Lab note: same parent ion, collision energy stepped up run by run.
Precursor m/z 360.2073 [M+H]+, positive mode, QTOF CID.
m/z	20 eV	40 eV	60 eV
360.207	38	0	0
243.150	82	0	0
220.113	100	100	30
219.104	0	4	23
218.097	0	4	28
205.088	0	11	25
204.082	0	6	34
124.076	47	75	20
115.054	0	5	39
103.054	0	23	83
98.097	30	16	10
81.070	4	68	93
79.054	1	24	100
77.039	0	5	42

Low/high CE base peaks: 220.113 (C16H14N+) / 79.054 (C6H7+).
Question: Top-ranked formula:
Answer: C23H25N3O
Question: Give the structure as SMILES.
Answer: C1CC2(CC2)CN1C(=O)NCC(c1ccccc1)c1c[nH]c2ccccc12
